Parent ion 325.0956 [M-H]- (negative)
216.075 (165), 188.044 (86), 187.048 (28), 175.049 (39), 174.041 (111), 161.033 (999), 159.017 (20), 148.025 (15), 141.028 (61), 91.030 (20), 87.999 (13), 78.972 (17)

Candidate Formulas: C11H17F3N4O2S (+1.4 ppm), C11H20FN2O6P (-4.4 ppm), C14H16F2N4OS (+4.9 ppm), C16H15ClN6 (-5.5 ppm), C15H19ClF4O (-9.7 ppm); 63 CHNOPSFCl formulas within 10 ppm
Formula: C11H17F3N4O2S
Name: N,N-dimethyl-4-[4-(trifluoromethyl)-1H-imidazol-2-yl]piperidine-1-sulfonamide
Smiles: CN(C)S(=O)(=O)N1CCC(c2nc(C(F)(F)F)c[nH]2)CC1
Instrument: Bruker timsTOF Pro 2
Collision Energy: 60 eV
Ccs: 177.5
